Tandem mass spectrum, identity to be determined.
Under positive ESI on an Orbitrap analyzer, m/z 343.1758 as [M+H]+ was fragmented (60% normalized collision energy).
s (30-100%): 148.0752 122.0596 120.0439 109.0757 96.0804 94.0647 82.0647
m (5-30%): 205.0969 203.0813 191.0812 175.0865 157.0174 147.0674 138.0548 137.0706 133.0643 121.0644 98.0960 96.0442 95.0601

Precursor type [M+H]+; M(neutral) = 343.1758 - 1.0073 = 342.1685 Da.
Q: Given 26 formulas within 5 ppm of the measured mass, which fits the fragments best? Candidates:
C13H23ClN8O +0.6 ppm, 98%
C12H23N8O2P +1.1 ppm, 98%
C18H22N4O3 -1.9 ppm, 98%
C11H19FN10O2 +2.6 ppm, 98%
C11H22N10OS -4.0 ppm, 96%
Equal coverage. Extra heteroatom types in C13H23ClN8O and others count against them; C18H22N4O3 stands (-1.9 ppm, RDBE 10).
Annotated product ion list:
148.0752 C9H10NO+, loss of C9H13N3O2
122.0596 C7H8NO+, loss of C11H15N3O2
120.0439 C7H6NO+, loss of C11H17N3O2
109.0757 C6H9N2+, loss of C12H14N2O3
96.0804 C6H10N+, loss of C12H13N3O3
94.0647 C6H8N+, loss of C12H15N3O3
82.0647 C5H8N+, loss of C13H15N3O3
Fragment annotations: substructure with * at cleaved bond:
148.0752 *N=C(CC)c1ccc(O*)cc1
122.0596 *C(=O)Cc1cccn1C
120.0439 *C(=O)Cc1cccn1C
96.0804 *Cc1cccn1C
Output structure CCC(=NNC(=O)Cc1cccn1C)c1ccc(OCC(N)=O)cc1, formula C18H22N4O3.
Chiral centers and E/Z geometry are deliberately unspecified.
